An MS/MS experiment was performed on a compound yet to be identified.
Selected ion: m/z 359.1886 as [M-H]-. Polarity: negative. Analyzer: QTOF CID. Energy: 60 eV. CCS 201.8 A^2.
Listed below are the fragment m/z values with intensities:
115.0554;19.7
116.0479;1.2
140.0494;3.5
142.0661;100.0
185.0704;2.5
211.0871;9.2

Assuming [M-H]-, subtracting the adduct gives 359.1886 + 1.0073 = 360.1959 Da for the neutral.
49 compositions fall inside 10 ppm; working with C22H24N4O (+2.4 ppm; RDBE 13).
Peak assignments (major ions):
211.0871 C13H11N2O-, loss of C9H12N2
142.0661 C10H8N-, loss of C12H15N3O
140.0494 C10H6N-, loss of C12H17N3O
Structural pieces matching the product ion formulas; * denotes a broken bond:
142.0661 *c1ccc(-c2ccccc2)[nH]1
140.0494 *c1ccc(-c2ccccc2)[nH]1
The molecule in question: 5-phenyl-N-{1-[(pyridin-4-yl)methyl]piperidin-4-yl}-1H-pyrrole-2-carboxamide (C22H24N4O), SMILES O=C(NC1CCN(Cc2ccncc2)CC1)c1ccc(-c2ccccc2)[nH]1.
